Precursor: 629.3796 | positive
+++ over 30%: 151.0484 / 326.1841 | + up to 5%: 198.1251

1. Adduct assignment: [2M+Na]+
2. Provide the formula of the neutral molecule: C17H25N3O2
3. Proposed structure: C1(c2ccc(C)cc2)CCCCN1C(=O)NCC(=O)N(C)C
4. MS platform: Bruker timsTOF Pro 2
5. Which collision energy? 60 eV
6. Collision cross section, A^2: 254.4
